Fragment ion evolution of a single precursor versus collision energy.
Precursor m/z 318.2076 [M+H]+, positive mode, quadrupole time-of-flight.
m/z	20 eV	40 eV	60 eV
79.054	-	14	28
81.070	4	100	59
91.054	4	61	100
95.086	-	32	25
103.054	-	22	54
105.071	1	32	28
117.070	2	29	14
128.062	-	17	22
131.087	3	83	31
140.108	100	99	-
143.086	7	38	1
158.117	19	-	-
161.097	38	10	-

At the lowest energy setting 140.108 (C8H14NO+) is the base peak; at the highest, 91.054 (C7H7+) is.
Q: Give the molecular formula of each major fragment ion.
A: 161.097 C11H13O+, 158.117 C8H16NO2+, 143.086 C11H11+, 140.108 C8H14NO+, 131.087 C10H11+, 128.062 C10H8+, 117.070 C9H9+, 105.071 C8H9+
Q: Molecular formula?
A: C19H27NO3
Q: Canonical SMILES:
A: O=C(CC1(O)CCCCC1)NC1(c2ccccc2)CCOCC1
Q: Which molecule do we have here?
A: 2-(1-hydroxycyclohexyl)-N-(4-phenyloxan-4-yl)acetamide
